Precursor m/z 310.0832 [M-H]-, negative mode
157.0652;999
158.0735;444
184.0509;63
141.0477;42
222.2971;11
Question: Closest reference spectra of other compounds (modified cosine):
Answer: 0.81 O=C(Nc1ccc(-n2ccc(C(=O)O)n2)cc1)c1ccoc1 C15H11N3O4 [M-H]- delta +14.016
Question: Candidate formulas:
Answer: C16H13N3O4 (-0.4 ppm), C10H18ClF4NO3 (-2.1 ppm), C10H14N7O3P (+2.9 ppm), C14H10FN7O (-8.4 ppm); 52 CHNOPSFCl formulas within 10 ppm
Question: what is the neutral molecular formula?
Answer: C16H13N3O4
Question: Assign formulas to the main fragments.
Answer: 184.0509 C10H6N3O-; 158.0735 C9H8N3-; 141.0477 C9H5N2-
Question: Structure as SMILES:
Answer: Cc1occc1C(=O)Nc1ccc(-n2ccc(C(=O)O)n2)cc1
Question: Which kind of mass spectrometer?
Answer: Bruker timsTOF Pro 2
Question: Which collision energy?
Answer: 40 eV
Question: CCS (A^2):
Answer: 190.4
